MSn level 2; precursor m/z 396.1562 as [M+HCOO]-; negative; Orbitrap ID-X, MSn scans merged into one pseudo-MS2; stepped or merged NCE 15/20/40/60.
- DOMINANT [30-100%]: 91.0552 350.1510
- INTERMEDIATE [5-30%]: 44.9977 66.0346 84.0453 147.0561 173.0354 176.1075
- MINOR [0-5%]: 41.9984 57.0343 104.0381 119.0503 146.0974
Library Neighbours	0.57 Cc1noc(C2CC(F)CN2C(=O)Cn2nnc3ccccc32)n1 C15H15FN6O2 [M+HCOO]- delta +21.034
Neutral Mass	351.1583
Candidate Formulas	C20H21N3O3 (-0.8 ppm), C13H21N9OS (-2.8 ppm), C13H27ClN5O2P (-3.1 ppm); 26 CHNOPSFCl formulas within 5 ppm
Formula	C20H21N3O3
Fragments	350.1510 C20H20N3O3-; 176.1075 C11H14NO-; 173.0354 C9H5N2O2-; 91.0552 C7H7-; 84.0453 C4H6NO-
Neutral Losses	CH2O2 (formic acid from the adduct) to 350.1510
Smiles	Cc1nc2cc(NC(=O)N3CCOC(Cc4ccccc4)C3)ccc2o1
